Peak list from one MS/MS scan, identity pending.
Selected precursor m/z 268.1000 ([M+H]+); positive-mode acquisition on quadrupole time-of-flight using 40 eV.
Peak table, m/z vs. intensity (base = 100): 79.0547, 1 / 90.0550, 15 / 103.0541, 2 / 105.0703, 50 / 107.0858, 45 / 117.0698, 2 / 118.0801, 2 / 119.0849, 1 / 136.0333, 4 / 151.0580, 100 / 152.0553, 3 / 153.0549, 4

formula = C13H17NO3S
smiles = Cc1ccc(SCC(=O)NC(C)C(=O)O)c(C)c1
